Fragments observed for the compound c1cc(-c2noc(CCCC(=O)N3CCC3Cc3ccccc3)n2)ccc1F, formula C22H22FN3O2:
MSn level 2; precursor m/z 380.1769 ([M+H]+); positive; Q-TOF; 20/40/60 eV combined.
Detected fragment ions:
91.055|537 [C7H7+]; 131.086|999 [C10H11+]; 137.051|398 [C7H6FN2+]
191.062|279 [C10H8FN2O+]; 205.078|225 [C11H10FN2O+]; 233.073|620 [C12H10FN2O2+]
244.134|195; 380.178|501 [C22H23FN3O2+]
CCS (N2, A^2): 191.1
